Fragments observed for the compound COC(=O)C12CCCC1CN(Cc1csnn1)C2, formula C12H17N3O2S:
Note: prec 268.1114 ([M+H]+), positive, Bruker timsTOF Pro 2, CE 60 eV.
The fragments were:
{70.995, 100}; {79.054, 57} = C6H7+; {81.070, 56} = C6H9+; {77.039, 51} = C6H5+; {110.097, 46} = C7H12N+;
{91.055, 37} = C7H7+; {80.050, 23} = C5H6N+; {93.070, 22} = C7H9+; {108.081, 16} = C7H10N+; {182.118, 10} = C10H16NO2+;
{94.065, 8} = C6H8N+; {67.054, 6} = C5H7+; {132.081, 5} = C9H10N+; {118.063, 5}; {106.066, 5} = C7H8N+;
{68.050, 5}; {146.097, 4}; {122.098, 4} = C8H12N+; {95.087, 4} = C7H11+
